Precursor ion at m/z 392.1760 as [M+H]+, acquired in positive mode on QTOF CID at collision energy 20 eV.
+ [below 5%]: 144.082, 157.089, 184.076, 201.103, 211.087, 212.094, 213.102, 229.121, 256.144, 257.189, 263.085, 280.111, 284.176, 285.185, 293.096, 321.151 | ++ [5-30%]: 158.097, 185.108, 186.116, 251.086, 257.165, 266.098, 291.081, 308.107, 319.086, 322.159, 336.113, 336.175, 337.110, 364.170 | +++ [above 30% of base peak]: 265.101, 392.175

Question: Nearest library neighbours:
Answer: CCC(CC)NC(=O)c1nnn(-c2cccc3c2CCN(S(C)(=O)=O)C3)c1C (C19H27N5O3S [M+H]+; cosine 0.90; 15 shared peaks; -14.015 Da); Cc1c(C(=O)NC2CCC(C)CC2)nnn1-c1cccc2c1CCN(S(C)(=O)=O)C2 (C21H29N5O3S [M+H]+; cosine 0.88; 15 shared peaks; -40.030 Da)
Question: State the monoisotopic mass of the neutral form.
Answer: 391.1678
Question: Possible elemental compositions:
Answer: C18H25N5O3S (+2.3 ppm), C19H18FN9 (+4.6 ppm), C15H29N5O3S2 (-6.3 ppm); 98 CHNOPSFCl formulas within 10 ppm
Question: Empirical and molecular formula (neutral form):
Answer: C18H25N5O3S
Question: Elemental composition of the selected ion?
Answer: C18H26N5O3S+
Question: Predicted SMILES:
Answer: O=C(NC(C)CC)c1nnn(-c2cccc3c2CCN(S(C)(=O)=O)C3)c1C
